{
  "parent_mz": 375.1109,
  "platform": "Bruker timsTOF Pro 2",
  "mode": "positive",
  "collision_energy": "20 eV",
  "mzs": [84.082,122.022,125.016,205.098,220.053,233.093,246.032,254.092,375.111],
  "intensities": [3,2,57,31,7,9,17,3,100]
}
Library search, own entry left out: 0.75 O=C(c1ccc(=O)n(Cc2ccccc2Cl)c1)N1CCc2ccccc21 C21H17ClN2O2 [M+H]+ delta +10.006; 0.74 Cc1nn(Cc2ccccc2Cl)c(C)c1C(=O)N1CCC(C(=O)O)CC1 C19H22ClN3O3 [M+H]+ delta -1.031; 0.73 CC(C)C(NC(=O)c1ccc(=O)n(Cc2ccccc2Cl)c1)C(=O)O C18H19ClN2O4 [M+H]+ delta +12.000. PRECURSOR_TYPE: [M+H]+. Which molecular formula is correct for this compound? C19H19ClN2O4. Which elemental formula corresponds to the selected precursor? C19H20ClN2O4+. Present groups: carboxylic acid; amide; benzene ring; pyridine; aryl chloride. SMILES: O=C(NC1(C(=O)O)CCCC1)c1ccc(=O)n(Cc2ccccc2Cl)c1.
